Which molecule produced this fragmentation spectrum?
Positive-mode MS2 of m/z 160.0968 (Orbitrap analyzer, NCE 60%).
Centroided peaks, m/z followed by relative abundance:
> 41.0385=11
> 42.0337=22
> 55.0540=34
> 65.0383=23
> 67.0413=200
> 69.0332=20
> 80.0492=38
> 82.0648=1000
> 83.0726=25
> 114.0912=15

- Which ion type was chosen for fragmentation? [M+H]+
- Determine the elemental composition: C7H13NO3
- Best-matching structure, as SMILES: COC1CC(C(=O)O)N(C)C1
- Proper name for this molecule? (2S,4S)-4-Methoxy-1-methylpyrrolidine-2-carboxylic acid
- Taxa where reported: Petiveria alliacea
